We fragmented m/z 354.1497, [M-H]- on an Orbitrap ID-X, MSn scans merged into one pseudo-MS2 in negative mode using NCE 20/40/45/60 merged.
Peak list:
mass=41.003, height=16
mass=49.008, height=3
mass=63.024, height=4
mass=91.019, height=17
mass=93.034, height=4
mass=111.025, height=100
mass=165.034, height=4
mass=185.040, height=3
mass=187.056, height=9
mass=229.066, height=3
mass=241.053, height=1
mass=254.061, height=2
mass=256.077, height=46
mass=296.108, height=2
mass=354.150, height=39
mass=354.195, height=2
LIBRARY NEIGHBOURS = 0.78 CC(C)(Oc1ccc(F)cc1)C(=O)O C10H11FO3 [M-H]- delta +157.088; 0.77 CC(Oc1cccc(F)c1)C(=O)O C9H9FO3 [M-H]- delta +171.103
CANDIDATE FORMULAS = C16H31ClFNS2 (-0.2 ppm), C21H22FNO3 (-3.9 ppm), C9H19F6N7O (+4.1 ppm), C12H24F2N5O3P (-4.2 ppm), C17H26FN3S2 (+5.0 ppm); 31 CHNOPSFCl formulas within 5 ppm
FORMULA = C21H22FNO3
FRAGMENTS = 111.025 C6H4FO-; 91.019 C6H3O-; 41.003 C2HO-
SMILES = O=C(NC1CCC12CCOCC2)c1cccc(Oc2ccc(F)cc2)c1
